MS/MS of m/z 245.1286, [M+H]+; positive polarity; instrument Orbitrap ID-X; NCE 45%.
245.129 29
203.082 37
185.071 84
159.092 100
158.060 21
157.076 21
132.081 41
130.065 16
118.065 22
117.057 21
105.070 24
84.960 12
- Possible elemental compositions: C14H16N2O2 (+0.6 ppm), C11H20ClF3 (+3.1 ppm), C11H17FN2O3 (-4.1 ppm); 7 CHNOPSFCl formulas within 5 ppm
- Neutral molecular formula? C14H16N2O2
- Annotated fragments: 203.082 C11H11N2O2+; 185.071 C11H9N2O+; 159.092 C10H11N2+; 157.076 C10H9N2+
- SMILES: Cc1ccc(-n2ncc(C(=O)O)c2C(C)C)cc1
